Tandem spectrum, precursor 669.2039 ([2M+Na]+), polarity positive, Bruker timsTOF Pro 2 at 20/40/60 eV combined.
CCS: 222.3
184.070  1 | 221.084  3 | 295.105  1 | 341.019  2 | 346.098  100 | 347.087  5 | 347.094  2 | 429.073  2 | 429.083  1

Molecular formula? C15H15F2N3O3. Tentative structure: CC(c1ccc(F)c(F)c1)N(C)C(=O)Cn1[nH]c(=O)ccc1=O.
